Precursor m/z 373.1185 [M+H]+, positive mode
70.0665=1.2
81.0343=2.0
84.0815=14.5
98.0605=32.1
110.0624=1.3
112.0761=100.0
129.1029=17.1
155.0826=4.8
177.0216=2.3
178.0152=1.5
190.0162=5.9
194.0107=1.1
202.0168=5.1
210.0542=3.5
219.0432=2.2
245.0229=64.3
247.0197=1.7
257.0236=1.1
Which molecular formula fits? C17H17ClN6O2. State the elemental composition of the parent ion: C17H18ClN6O2+. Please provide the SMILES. C1(N(C)C(=O)Nc2ccn(-c3ccc(Cl)cc3C#N)n2)CC(C(N)=O)C1. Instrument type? Bruker timsTOF Pro 2. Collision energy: 40 eV. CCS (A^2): 189.8.
